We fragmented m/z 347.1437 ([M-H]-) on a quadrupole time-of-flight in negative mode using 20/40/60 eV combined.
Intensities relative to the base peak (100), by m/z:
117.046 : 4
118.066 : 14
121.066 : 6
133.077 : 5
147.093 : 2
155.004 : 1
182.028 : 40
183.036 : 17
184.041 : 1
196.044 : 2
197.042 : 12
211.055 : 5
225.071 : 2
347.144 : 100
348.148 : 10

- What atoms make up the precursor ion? C18H23N2O3S-
- Candidate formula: C18H24N2O3S
- Name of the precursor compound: 4-(1-{[(3-methoxy-4-methylphenyl)methyl](methyl)amino}ethyl)benzene-1-sulfonamide
- Annotation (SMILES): COc1cc(CN(C)C(C)c2ccc(S(N)(=O)=O)cc2)ccc1C
